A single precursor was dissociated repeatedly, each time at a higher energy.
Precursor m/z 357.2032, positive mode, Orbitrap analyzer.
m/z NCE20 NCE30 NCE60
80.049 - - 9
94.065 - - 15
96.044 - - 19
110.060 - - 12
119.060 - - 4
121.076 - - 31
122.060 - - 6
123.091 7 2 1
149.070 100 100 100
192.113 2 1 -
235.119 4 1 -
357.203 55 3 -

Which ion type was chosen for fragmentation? [M+H]+. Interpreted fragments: 149.070 C8H9N2O+; 121.076 C7H9N2+; 110.060 C6H8NO+; 96.044 C5H6NO+. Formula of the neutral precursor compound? C18H24N6O2. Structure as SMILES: CN(C)c1ncccc1C(=O)NCC1CCC(c2nc(C3CC3)n[nH]2)O1.
